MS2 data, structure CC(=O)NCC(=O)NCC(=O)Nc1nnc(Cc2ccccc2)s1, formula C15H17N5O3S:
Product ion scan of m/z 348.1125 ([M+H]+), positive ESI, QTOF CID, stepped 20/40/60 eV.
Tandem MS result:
(75.0011 6)
(91.0548 11)
(100.0393 12)
(114.0121 6)
(175.0331 2)
(192.0592 100)
(194.0555 4)
(249.0806 17)
(250.0761 2)
(348.1137 12)
